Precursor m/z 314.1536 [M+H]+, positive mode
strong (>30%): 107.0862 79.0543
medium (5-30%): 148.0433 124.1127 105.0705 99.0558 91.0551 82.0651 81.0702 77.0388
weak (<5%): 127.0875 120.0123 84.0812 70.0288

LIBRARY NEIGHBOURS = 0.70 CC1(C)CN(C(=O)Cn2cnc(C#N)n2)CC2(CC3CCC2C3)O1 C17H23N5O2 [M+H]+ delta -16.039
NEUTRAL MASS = 313.1460
FORMULA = C14H23N3O3S
FRAGMENTS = 124.1127 C8H14N+, 107.0862 C8H11+, 79.0543 C6H7+
SMILES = C12CCC(C1)C1C(NC(=O)NCCN3CCCS3(=O)=O)C21
NAME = 1-[2-(1,1-dioxo-1lambda6,2-thiazolidin-2-yl)ethyl]-3-{tricyclo[3.2.1.0,2,4]octan-3-yl}urea
INSTRUMENT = Bruker timsTOF Pro 2
COLLISION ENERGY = 60 eV
CCS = 171.4
